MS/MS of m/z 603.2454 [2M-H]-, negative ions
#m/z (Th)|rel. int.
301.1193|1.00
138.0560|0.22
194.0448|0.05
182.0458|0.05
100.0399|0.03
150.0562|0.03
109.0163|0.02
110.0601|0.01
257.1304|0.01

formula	C16H18N2O4
smiles	Cc1ccc(N2CC(C(=O)NC3(C(=O)O)CC3)CC2=O)cc1
name	1-[1-(4-methylphenyl)-5-oxopyrrolidine-3-amido]cyclopropane-1-carboxylic acid
instrument	Bruker timsTOF Pro 2
collision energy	stepped 20/40/60 eV
ccs	241.3
